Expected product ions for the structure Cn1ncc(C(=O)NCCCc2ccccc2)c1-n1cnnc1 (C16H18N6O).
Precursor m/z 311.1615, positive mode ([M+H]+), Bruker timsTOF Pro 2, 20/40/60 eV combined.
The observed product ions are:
# m/z (Th)  INTENSITY  Ion
91.0549  27  C7H7+
134.0361  3  C6H4N3O+
136.1127  3  C9H14N+
149.0470  73
163.1238  6
166.0731  2
176.0579  12  C7H6N5O+
267.1249  4
284.1510  12
311.1620  100  C16H19N6O+
Ion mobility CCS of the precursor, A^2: 174.6
